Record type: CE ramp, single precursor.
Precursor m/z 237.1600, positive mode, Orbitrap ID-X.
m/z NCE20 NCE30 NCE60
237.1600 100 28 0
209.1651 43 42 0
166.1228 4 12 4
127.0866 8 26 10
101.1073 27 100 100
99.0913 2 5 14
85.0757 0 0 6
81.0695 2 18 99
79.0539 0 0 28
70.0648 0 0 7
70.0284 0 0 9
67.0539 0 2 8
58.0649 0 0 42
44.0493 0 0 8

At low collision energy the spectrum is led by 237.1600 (C13H21N2O2+); at high energy, 101.1073 (C5H13N2+) takes over.
ADDUCT	[M+H-H2O]+
FORMULA	C13H22N2O3
SMILES	CN1CCN(C(=O)CC2(C(=O)O)CCCC2)CC1
